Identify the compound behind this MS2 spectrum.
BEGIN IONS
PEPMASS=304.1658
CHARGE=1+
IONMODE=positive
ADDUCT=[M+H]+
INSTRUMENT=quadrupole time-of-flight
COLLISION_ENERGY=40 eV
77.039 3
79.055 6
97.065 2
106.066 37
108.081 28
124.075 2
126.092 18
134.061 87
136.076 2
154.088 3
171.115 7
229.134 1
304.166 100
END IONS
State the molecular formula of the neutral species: C16H21N3O3. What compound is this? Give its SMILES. Cc1cncc(C)c1C(=O)N1CC2COCCC2(C(N)=O)C1.
